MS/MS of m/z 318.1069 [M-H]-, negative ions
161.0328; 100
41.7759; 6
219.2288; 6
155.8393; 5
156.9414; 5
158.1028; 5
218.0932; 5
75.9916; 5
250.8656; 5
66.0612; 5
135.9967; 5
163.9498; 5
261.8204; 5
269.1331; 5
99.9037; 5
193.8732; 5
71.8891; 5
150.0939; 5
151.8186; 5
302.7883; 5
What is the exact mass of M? 319.1144
Which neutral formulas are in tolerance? C13H16F3N3O3 (-0.6 ppm), C11H21F3NO4P (-5.8 ppm), C9H21NO11 (+8.5 ppm); 49 CHNOPSFCl formulas within 10 ppm
Based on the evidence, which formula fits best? C13H16F3N3O3
Translate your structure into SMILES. COC(=O)C(C)(C)CNC(=O)Nc1ccc(C(F)(F)F)nc1
Which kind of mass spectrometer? Bruker timsTOF Pro 2
Collision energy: stepped 20/40/60 eV
CCS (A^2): 180.9
